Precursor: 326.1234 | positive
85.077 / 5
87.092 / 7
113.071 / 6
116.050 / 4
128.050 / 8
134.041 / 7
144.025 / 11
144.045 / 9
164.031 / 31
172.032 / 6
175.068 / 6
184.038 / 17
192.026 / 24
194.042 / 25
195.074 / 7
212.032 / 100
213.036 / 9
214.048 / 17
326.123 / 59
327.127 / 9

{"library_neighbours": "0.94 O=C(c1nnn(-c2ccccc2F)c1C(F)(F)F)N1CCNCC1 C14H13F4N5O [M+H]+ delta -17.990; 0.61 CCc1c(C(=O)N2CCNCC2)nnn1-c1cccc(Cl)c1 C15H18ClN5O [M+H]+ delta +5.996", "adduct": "[M+H]+", "formula": "C14H14F3N5O", "precursor_ion": "C14H15F3N5O+", "fragments": "113.071 C5H9N2O+; 87.092 C4H11N2+; 85.077 C4H9N2+", "name": "1-[1-phenyl-5-(trifluoromethyl)-1H-1,2,3-triazole-4-carbonyl]piperazine", "smiles": "O=C(c1nnn(-c2ccccc2)c1C(F)(F)F)N1CCNCC1", "instrument": "Bruker timsTOF Pro 2", "collision_energy": "20/40/60 eV combined", "ccs": "174.8"}
